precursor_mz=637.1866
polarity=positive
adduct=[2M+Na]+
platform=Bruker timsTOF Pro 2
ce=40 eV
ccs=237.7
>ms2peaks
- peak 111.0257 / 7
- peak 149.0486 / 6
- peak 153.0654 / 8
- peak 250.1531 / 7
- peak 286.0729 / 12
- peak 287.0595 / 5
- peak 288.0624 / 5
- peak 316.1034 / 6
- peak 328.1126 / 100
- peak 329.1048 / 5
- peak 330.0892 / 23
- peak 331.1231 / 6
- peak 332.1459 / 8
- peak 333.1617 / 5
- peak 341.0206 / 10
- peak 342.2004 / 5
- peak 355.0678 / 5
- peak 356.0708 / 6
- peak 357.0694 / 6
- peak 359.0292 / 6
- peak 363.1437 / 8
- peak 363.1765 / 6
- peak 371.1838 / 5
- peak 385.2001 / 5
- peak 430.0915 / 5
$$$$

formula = C14H17N3O3S
fragments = 153.0654 C7H9N2O2+, 111.0257 C6H7S+
smiles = CCc1ccsc1C(=O)NC1(c2ncon2)CCOCC1
name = 3-ethyl-N-[4-(1,2,4-oxadiazol-3-yl)oxan-4-yl]thiophene-2-carboxamide
